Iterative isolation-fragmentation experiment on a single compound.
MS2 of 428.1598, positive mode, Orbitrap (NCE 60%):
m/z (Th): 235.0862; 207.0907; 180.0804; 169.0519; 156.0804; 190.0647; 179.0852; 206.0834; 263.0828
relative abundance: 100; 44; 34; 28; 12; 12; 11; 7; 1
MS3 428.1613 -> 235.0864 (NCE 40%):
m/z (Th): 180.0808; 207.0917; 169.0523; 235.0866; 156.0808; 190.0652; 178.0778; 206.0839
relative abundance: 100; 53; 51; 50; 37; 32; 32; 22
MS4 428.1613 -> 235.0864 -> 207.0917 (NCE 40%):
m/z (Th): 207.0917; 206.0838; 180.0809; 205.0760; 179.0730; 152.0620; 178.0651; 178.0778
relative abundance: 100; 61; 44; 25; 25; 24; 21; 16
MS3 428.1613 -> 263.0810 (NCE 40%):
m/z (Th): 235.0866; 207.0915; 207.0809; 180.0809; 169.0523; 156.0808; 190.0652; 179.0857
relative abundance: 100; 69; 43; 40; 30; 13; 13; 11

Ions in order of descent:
C25H22N3O4+ -(C10H11NO3)-> C15H11N2O+ -(CO)-> C14H11N2+
C25H22N3O4+ -(C9H11NO2)-> C16H11N2O2+
How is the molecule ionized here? [M+H]+
Proposed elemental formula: C25H21N3O4
Putative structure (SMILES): O=C(Cn1nc(-c2ccc3ccccc3c2)ccc1=O)NC(Cc1ccccc1)C(=O)O
